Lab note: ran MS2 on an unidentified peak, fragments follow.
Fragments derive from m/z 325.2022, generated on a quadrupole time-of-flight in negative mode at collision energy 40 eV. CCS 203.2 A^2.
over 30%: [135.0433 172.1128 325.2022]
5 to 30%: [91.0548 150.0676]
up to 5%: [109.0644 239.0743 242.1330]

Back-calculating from [M-H]-, 325.2022 + 1.0073 yields a neutral mass of 326.2095 Da.
Taking C19H26N4O from the 22 candidates at 10 ppm (-3.6 ppm error, RDBE 9).
Diagnostic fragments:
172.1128 C12H14N-, loss of C7H11N3O
150.0676 C7H8N3O-, loss of C12H17N
135.0433 C6H5N3O-, loss of C13H20N
91.0548 C7H7-, loss of C12H18N4O
So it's CCc1cc(NC(=O)N2CCC(c3ccccc3C)CC2)n(C)n1, which fits C19H26N4O.
